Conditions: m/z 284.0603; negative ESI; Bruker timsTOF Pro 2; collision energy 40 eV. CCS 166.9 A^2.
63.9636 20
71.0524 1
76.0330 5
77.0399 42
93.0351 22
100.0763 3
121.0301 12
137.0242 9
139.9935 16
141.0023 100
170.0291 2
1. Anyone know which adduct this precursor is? [M-H]-
2. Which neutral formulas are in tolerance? C12H15NO5S (+1.7 ppm), C8H14F2N3O4P (-5.0 ppm), C10H18ClFNO3P (-7.4 ppm); 34 CHNOPSFCl formulas within 10 ppm
3. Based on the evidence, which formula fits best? C12H15NO5S
4. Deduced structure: CCC1(O)CN(S(=O)(=O)c2ccc(C(=O)O)cc2)C1
